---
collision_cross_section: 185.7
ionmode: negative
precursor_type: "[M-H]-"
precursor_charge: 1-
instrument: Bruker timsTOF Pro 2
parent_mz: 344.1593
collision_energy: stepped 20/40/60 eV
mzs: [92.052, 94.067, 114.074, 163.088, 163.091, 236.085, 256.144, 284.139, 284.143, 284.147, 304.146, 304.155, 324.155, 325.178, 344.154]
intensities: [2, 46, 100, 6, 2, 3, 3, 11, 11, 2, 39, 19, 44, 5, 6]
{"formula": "C16H22F3N3O2", "smiles": "CCC(CNC(=O)c1cncc(N2CCOCC2)c1)CC(F)(F)F"}
